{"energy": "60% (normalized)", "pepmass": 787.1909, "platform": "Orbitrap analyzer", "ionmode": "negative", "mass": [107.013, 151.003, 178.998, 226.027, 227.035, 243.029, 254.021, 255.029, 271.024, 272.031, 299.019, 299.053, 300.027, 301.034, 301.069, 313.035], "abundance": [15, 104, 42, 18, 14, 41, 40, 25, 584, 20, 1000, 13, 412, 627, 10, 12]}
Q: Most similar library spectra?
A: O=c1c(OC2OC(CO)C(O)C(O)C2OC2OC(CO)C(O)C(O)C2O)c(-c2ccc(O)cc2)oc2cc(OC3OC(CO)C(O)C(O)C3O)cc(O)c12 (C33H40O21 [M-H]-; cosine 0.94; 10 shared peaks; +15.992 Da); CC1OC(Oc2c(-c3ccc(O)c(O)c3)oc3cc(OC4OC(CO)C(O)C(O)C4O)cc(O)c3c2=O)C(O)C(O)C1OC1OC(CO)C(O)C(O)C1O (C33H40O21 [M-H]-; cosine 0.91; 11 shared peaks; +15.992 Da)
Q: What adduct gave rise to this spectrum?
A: [M-H]-
Q: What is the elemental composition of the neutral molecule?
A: C33H40O22
Q: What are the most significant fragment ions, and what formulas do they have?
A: 301.034 C15H9O7-, 300.027 C15H8O7-, 299.019 C15H7O7-, 271.024 C14H7O6-, 254.021 C14H6O5-, 151.003 C7H3O4-
Q: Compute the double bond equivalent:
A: 14
Q: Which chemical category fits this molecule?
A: Phenylpropanoids and polyketides > Flavonoids
Q: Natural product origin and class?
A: Shikimates and Phenylpropanoids / Flavonoids / Flavonols
Q: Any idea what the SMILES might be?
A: O=c1c(OC2OC(CO)C(O)C(O)C2O)c(-c2ccc(O)c(O)c2)oc2cc(OC3OC(COC4OC(CO)C(O)C(O)C4O)C(O)C(O)C3O)cc(O)c12
Q: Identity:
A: Quercetin 3-O-beta-D-glucose-7-O-beta-D-gentiobioside
